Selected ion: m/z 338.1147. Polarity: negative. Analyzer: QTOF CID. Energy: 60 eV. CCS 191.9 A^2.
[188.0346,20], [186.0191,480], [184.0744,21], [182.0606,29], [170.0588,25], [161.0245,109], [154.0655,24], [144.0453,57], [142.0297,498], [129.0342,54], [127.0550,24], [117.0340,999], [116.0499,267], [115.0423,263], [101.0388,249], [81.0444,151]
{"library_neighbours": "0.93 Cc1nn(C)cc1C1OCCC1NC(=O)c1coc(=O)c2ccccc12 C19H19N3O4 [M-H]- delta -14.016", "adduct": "[M-H]-", "formula": "C18H17N3O4", "name": "N-[(2S,3S)-2-(1-methyl-1H-pyrazol-5-yl)oxolan-3-yl]-1-oxo-1H-isochromene-4-carboxamide", "smiles": "Cn1nccc1C1OCCC1NC(=O)c1coc(=O)c2ccccc12"}
